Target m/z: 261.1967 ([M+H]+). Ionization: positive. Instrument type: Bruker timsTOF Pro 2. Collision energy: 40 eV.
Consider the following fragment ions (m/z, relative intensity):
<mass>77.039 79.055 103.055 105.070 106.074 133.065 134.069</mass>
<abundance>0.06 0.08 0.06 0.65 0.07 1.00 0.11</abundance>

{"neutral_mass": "260.1889", "precursor_ion": "C16H25N2O+", "fragments": "133.065 C9H9O+, 105.070 C8H9+, 103.055 C8H7+, 79.055 C6H7+, 77.039 C6H5+", "formula": "C16H24N2O", "rdbe": "6", "smiles": "CNCC1CCCN(C(=O)c2ccc(C)cc2C)C1"}
